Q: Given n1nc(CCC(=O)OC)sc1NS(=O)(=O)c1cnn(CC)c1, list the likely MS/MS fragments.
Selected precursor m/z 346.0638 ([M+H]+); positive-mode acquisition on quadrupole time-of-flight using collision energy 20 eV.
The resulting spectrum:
strong (over 30%): [159.023	314.038	346.064]
medium (5 to 30%): [217.969	316.035]
weak (up to 5%): [97.077]
